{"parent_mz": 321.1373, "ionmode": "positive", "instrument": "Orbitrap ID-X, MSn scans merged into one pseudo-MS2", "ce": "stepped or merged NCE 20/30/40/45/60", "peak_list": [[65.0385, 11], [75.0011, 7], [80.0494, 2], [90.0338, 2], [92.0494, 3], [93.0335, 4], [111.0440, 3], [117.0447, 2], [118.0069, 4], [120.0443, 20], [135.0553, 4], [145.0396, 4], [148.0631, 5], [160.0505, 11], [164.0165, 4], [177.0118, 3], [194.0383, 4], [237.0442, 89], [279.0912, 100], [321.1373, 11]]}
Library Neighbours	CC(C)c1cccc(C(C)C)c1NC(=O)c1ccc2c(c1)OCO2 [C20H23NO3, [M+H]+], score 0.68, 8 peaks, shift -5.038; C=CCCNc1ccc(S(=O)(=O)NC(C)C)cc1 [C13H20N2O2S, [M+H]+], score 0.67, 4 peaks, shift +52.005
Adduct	[M+H]+
Candidate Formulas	C12H24ClF3N2S (-0.2 ppm), C13H22FN2O4P (-0.3 ppm), C15H20N4O2S (-2.1 ppm), C10H23F2N2O5P (-3.9 ppm); 25 CHNOPSFCl formulas within 5 ppm
Formula	C15H20N4O2S
Smiles	CCCSc1n[nH]c(=O)nc1Nc1ccccc1OC(C)C
Name	5-(2-isopropoxyanilino)-6-(propylsulfanyl)-1,2,4-triazin-3(2H)-one
